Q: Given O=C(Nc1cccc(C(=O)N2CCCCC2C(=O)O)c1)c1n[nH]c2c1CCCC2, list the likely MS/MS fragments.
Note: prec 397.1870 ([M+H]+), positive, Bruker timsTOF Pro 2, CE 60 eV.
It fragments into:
+++ [above 30% of base peak]: 149.072 [C8H9N2O+]
++ [5-30%]: 120.045 [C7H6NO+], 198.068 [C11H8N3O+], 238.098 [C14H12N3O+], 240.114 [C14H14N3O+], 268.110 [C15H14N3O2+]
+ [below 5%]: 92.051 [C6H6N+], 147.056 [C8H7N2O+]
